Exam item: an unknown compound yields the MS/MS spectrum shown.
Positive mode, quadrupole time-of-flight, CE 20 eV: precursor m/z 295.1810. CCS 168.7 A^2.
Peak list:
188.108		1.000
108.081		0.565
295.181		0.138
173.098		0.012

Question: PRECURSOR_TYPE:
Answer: [M+H]+
Question: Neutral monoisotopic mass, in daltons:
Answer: 294.1732
Question: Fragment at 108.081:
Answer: C7H10N+
Question: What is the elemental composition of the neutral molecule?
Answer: C19H22N2O
Question: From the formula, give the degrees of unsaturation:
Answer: 10
Question: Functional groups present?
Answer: secondary amine, benzene ring, pyridine
Question: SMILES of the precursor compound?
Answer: Cc1cncc(CNC2CC3(CCC3)Oc3ccccc32)c1
Question: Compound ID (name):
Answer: N-[(5-methylpyridin-3-yl)methyl]-3,4-dihydrospiro[1-benzopyran-2,1'-cyclobutan]-4-amine
